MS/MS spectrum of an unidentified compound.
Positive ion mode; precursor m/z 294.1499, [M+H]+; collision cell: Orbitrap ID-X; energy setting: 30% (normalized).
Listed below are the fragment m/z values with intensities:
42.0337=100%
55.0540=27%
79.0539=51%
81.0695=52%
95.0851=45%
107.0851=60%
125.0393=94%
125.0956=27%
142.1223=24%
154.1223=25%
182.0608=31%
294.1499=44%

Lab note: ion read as [M+H]+, so M = 294.1499 - 1.0073 = 293.1426 Da.
Candidates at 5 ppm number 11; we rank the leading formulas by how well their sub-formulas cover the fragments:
C16H20FNO3 -0.3 ppm, 100%
C9H20FN7OS -2.7 ppm, 100%
C10H21FN5O2P +3.2 ppm, 94%
C9H17F2N7O2 +4.9 ppm, 94%
C11H21ClFN5O +2.6 ppm, 82%
Coverage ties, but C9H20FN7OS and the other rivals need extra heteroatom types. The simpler C16H20FNO3 is right (-0.3 ppm; RDBE 7).
How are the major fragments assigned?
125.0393 C7H6FO+, loss of C9H15NO2
107.0851 C8H11+, loss of C8H10FNO3
81.0695 C6H9+, loss of C10H12FNO3
79.0539 C6H7+, loss of C10H14FNO3
42.0337 C2H4N+, loss of C14H17FO3
Here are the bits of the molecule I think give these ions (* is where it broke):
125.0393 *COc1cccc(F)c1
79.0539 *c1cccc(*)c1
Conclusion: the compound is C1CC(C2CN(C(=O)COc3cccc(F)c3)C2)CCO1, formula C16H20FNO3.
